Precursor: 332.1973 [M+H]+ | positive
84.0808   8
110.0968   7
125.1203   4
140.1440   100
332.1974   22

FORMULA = C18H25N3O3
GROUPS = amide; lactam; tertiary amine; benzene ring; piperidine
SMILES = C(=O)(Nc1ccc2c(c1)NC(=O)CO2)C(C(C)C)N1CCCCC1
INSTRUMENT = Bruker timsTOF Pro 2
COLLISION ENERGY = 20/40/60 eV combined
CCS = 187.2
